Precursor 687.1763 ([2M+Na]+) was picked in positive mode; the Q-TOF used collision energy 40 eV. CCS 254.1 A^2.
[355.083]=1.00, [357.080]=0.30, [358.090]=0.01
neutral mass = 332.0928
formula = C17H17ClN2O3
